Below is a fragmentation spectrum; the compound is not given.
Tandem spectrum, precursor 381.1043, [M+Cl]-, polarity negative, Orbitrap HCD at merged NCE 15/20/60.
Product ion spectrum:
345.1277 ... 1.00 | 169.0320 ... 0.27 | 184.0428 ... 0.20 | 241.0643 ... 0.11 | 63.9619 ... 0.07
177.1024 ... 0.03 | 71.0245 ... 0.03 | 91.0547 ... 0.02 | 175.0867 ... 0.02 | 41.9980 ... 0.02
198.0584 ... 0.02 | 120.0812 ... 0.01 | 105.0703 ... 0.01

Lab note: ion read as [M+Cl]-, so M = 381.1043 - 34.9694 = 346.1349 Da.
Neutral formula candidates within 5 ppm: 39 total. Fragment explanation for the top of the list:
C18H22N2O3S -0.6 ppm, 100%
C16H16F2N6O -1.3 ppm, 96%
C15H23FN2O4S -3.9 ppm, 100%
Fragment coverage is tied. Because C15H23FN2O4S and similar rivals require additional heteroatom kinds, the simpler C18H22N2O3S is chosen (-0.6 ppm; RDBE 9).
Diagnostic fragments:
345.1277 C18H21N2O3S-, loss of hydrogen chloride (ClH)
184.0428 C8H10NO2S-, loss of C10H12ClNO
169.0320 C8H9O2S-, loss of C10H13ClN2O
63.9619 O2S-, loss of C18H22ClN2O
Structural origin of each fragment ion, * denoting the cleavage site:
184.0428 *NS(=O)(=O)c1cc(C)ccc1C
169.0320 *S(=O)(=O)c1cc(C)ccc1C
Everything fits Cc1ccc(C)c(S(=O)(=O)NCC(=O)NCCc2ccccc2)c1, a C18H22N2O3S molecule.
